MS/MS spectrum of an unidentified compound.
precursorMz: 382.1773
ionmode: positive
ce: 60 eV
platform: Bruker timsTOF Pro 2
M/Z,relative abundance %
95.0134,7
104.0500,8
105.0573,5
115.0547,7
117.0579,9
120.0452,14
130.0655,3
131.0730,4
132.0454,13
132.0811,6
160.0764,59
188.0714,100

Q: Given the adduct [M+H]+, what is the neutral mass? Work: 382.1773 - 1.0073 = 381.1700 Da.
Candidate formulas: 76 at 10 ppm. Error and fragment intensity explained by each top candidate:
C18H24FN3O5 +0.1 ppm, 100%
C14H23N9O2S +1.3 ppm, 100%
C19H28NO5P -1.3 ppm, 100%
C21H23N3O4 +3.1 ppm, 100%
Equal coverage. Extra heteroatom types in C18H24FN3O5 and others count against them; C21H23N3O4 stands (+3.1 ppm, RDBE 12).
Diagnostic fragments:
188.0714 C11H10NO2+, loss of C10H14N2O2
160.0764 C10H10NO+, loss of C11H14N2O3
132.0811 C9H10N+, loss of C12H14N2O4
132.0454 C8H6NO+, loss of C13H18N2O3
120.0452 C7H6NO+, loss of C14H18N2O3
117.0579 C8H7N+, loss of C13H17N2O4
115.0547 C9H7+, loss of C12H17N3O4
104.0500 C7H6N+, loss of C14H18N2O4
95.0134 C5H3O2+, loss of C16H21N3O2
It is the C21H23N3O4 compound drawn as O=C(NC1CCN(C(=O)c2ccco2)CC1)c1ccc(N2CCCC2=O)cc1.
